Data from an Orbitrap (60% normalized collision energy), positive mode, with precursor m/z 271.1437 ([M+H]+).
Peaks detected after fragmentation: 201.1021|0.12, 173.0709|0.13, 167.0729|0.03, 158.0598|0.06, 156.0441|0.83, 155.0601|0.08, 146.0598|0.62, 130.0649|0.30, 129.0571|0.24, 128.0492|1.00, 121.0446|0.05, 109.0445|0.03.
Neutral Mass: 270.1368
Formula: C16H18N2O2
Rdbe: 9
Groups: amide; benzene ring; pyridine
Smiles: C1COCC1N(CC)C(=O)c1ccc2cccnc2c1
